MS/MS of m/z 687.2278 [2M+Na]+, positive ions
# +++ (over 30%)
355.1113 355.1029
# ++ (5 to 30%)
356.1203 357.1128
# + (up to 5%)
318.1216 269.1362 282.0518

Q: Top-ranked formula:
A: C17H20N2O3S
Q: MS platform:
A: Bruker timsTOF Pro 2
Q: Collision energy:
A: 40 eV
Q: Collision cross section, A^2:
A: 270.8
